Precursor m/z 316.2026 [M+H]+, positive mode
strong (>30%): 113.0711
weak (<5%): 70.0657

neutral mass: 315.1947
formula: C18H25N3O2
smiles: Cc1nc(NC(=O)NC(Cc2ccccc2)C(C)(C)C)oc1C
instrument: Bruker timsTOF Pro 2
collision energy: 40 eV
ccs: 176.5
